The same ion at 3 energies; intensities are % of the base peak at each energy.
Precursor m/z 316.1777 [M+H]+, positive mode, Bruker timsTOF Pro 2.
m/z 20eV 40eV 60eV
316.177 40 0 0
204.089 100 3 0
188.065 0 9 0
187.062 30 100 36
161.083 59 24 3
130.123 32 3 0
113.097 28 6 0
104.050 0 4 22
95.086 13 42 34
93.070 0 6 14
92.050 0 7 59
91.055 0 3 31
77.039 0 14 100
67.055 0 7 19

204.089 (C9H10N5O+) rules the low-energy spectrum, and 77.039 (C6H5+) rules the high-energy one.
fragments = 204.089 C9H10N5O+, 187.062 C9H7N4O+, 161.083 C8H9N4+, 130.123 C7H16NO+, 113.097 C7H13O+, 104.050 C7H6N+, 95.086 C7H11+, 93.070 C7H9+
formula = C16H21N5O2
smiles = CC1(CNC(=O)Nc2cnn(-c3ccccc3)n2)CCCCO1
